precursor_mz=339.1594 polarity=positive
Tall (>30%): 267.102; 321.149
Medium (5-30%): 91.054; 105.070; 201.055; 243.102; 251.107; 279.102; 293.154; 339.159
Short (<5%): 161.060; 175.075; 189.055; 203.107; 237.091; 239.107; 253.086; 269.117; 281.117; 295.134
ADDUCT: [M+H-H2O]+
CANDIDATE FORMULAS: C21H24O5 (+0.9 ppm), C14H22ClFN8 (-3.7 ppm), C9H19F3N10O2 (-5.0 ppm); 30 CHNOPSFCl formulas within 5 ppm
FORMULA: C21H24O5
FRAGMENTS: 321.149 C21H21O3+, 267.102 C17H15O3+, 105.070 C8H9+
DIAGNOSTIC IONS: 91.054 = benzyl/tropylium
RDBE: 10
CLASS: Stilbenes
SMILES: COc1cc(CCc2ccccc2)c(C(=O)O)c2c1CC(C(C)(C)O)O2
INSTRUMENT: Orbitrap ID-X
COLLISION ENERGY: 30% (normalized)
